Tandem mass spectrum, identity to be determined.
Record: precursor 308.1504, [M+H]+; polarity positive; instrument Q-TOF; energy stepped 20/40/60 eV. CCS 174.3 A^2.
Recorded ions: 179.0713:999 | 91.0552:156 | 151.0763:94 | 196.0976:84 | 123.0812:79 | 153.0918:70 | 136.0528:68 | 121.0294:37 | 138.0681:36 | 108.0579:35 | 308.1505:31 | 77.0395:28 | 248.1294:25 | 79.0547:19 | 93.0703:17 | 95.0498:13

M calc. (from [M+H]+): 308.1504 - 1.0073 = 307.1431 Da
There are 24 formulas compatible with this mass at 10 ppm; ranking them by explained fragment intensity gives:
C16H21NO5 +3.7 ppm, 100%
C14H18FN5O2 -4.3 ppm, 100%
C9H21N7O3S +1.5 ppm, 98%
Result: C16H21NO5 (+3.7 ppm, RDBE 7). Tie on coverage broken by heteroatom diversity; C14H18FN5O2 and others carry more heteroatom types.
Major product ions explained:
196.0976 C10H14NO3+, loss of C6H8O2
179.0713 C10H11O3+, loss of C6H11NO2
151.0763 C9H11O2+, loss of C7H11NO3
123.0812 C8H11O+, loss of C8H11NO4
91.0552 C7H7+, loss of C9H15NO5
Cleavage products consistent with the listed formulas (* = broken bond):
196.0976 *NC(=O)c1cc(OC)c(C)c(OC)c1
179.0713 *C(=O)c1cc(OC)c(C)c(OC)c1
151.0763 *c1cc(OC)c(C)c(OC)c1
Note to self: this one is COc1cc(C(=O)NC(CC(=O)O)C2CC2)cc(OC)c1C, C16H21NO5.
